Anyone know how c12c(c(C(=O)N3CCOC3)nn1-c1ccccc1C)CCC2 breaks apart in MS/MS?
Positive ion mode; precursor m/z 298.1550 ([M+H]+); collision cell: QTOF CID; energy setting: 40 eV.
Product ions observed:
productMz:225.103; h:100.0; label:C14H13N2O+ / productMz:170.097; h:11.9 / productMz:169.077; h:7.3; label:C11H9N2+ / productMz:182.085; h:4.4; label:C12H10N2+ / productMz:197.108; h:4.4; label:C13H13N2+ / productMz:156.077; h:3.7 / productMz:142.066; h:3.1 / productMz:181.082; h:2.8 / productMz:131.073; h:2.7 / productMz:157.086; h:2.5 / productMz:91.054; h:2.4; label:C7H7+ / productMz:130.065; h:2.4 / productMz:180.081; h:2.2; label:C13H10N+
